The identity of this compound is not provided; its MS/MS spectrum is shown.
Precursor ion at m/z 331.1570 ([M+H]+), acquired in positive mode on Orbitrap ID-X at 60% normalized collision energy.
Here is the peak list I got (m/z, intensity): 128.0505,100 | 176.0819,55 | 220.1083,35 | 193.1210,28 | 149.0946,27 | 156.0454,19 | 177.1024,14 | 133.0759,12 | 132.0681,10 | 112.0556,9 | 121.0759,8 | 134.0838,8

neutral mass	330.1492
precursor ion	C17H20FN4O2+
fragments	220.1083 C11H14N3O2+; 193.1210 C10H15N3O+; 177.1024 C10H13N2O+; 176.0819 C9H10N3O+; 149.0946 C8H11N3+; 133.0759 C8H9N2+; 132.0681 C8H8N2+; 112.0556 C6H7FN+
formula	C17H19FN4O2
rdbe	10
groups	amide, pyridine, morpholine, aryl fluoride
smiles	Cc1cc(F)cnc1C(=O)NCc1ccnc(N2CCOCC2)c1
